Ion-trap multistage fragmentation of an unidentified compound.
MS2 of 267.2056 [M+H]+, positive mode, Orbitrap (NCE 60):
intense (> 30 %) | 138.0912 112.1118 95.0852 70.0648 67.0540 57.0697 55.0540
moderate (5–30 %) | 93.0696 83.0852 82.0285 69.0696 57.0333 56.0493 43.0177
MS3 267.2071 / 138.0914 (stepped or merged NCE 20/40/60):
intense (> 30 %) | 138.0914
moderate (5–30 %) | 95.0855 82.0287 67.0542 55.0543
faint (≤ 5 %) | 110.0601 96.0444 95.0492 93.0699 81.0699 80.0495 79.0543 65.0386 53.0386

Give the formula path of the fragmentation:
C15H27N2O2+, minus C7H15NO gives C8H12NO+
formula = C15H26N2O2
smiles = CC1(C)CN(C(=O)NCC2=CCCCC2)CCC1O
name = N-[(cyclohex-1-en-1-yl)methyl]-4-hydroxy-3,3-dimethylpiperidine-1-carboxamide
